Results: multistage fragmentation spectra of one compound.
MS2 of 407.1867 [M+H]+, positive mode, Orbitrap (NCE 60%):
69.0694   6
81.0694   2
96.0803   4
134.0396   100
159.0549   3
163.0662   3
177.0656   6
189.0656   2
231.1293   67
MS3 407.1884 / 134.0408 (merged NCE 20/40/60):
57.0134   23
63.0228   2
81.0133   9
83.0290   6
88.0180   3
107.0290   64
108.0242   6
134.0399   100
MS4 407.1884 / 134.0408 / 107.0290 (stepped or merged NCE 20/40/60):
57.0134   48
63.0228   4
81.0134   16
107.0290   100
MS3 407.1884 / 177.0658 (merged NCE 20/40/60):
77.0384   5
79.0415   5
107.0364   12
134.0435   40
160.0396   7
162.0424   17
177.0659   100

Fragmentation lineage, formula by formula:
C23H24FN4O2+, minus C15H19N3O2 gives C8H5FN+, minus CHN gives C7H4F+
C23H24FN4O2+, minus C14H15FN2 gives C9H9N2O2+
1. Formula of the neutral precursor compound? C23H23FN4O2
2. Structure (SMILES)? COc1ccc2c(=O)n(CC3CCN(Cc4ccc(C#N)cc4F)CC3)cnc2c1
